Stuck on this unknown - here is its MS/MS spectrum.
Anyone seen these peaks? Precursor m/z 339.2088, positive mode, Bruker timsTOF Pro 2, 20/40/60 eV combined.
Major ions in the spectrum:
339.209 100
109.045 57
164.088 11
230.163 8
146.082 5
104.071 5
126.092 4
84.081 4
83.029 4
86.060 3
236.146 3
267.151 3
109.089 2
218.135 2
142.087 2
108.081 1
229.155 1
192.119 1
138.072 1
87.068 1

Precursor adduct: [M+H]+. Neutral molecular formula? C18H27FN2O3. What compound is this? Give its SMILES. C(c1ccccc1F)N1CC(COCC(=O)N(C)C)OC(C)(C)C1.
